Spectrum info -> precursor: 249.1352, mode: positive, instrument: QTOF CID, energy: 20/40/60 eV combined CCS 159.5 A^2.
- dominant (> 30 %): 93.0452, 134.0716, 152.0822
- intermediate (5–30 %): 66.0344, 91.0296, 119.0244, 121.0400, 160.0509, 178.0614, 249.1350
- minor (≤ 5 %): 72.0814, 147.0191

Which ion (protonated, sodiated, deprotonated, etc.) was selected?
[M+H]+
Neutral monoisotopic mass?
248.1273
Peak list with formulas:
178.0614 C8H8N3O2+, 160.0509 C8H6N3O+, 152.0822 C7H10N3O+, 134.0716 C7H8N3+, 121.0400 C6H5N2O+, 119.0244 C6H3N2O+, 93.0452 C5H5N2+, 91.0296 C5H3N2+
Based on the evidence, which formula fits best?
C12H16N4O2
Which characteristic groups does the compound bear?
amide, urea, pyridine
Any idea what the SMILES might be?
C=C(C)CNC(=O)Nc1cccc(C(=O)NC)n1
